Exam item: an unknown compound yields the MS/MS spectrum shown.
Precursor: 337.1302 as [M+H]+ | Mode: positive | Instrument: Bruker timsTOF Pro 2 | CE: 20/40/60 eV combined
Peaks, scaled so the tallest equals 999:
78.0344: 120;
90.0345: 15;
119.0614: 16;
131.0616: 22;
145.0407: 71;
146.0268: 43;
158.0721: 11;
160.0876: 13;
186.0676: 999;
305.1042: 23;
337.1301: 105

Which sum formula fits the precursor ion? C18H17N4O3+
Which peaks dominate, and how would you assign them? 186.0676 C10H8N3O+, 78.0344 C5H4N+
Fragment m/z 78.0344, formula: C5H4N+
m/z 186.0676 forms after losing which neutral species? C8H9NO2
Formula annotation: C18H16N4O3
What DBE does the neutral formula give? 13
What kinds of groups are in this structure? ester; amide; methoxy; benzene ring; pyridine; pyrazole
Which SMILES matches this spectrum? COC(=O)c1ccccc1NC(=O)c1cnn(-c2ccccn2)c1C
